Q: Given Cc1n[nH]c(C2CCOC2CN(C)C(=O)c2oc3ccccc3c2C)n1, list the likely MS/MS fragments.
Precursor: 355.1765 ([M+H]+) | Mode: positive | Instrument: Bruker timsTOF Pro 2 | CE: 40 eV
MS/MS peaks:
high, above 30% of base peak:
159.045 [C10H7O2+]	166.098 [C8H12N3O+]
mid, 5-30%:
103.055 [C8H7+]	124.087 [C6H10N3+]	136.088 [C7H10N3+]	138.103 [C7H12N3+]	164.082 [C8H10N3O+]
low, below 5%:
122.072 [C6H8N3+]	148.087 [C8H10N3+]	190.087 [C11H12NO2+]
